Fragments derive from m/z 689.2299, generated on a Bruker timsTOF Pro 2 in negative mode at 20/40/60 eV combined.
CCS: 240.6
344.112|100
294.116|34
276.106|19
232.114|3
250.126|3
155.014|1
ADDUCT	[2M-H]-
NEUTRAL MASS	345.1188
FORMULA	C16H18F3NO4
PRECURSOR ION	C32H35F6N2O8-
SMILES	O=C(O)CCC1CCCN(C(=O)c2ccc(F)cc2OC(F)F)C1
